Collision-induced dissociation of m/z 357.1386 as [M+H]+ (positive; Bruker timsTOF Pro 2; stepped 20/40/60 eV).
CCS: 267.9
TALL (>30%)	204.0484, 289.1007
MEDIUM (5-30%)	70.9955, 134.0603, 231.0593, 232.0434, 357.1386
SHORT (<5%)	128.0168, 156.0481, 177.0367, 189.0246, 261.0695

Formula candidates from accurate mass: C12H19F3N4O5 (+1.6 ppm), C18H20N4O2S (+1.8 ppm), C23H17FN2O (-3.3 ppm), C10H16F4N8O2 (-5.4 ppm); 84 CHNOPSFCl formulas within 10 ppm. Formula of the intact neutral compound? C18H20N4O2S. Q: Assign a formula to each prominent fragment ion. 289.1007 C15H17N2O2S+; 261.0695 C13H13N2O2S+; 232.0434 C12H10NO2S+; 231.0593 C12H11N2OS+; 204.0484 C11H10NOS+. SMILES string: C(C(=O)NCCCn1ccnc1)c1csc(-c2ccc(OC)cc2)n1.
